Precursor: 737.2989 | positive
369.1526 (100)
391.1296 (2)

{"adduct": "[2M+H]+", "formula": "C17H19F3N4O2", "instrument": "Bruker timsTOF Pro 2", "collision_energy": "20 eV", "ccs": "246.5"}
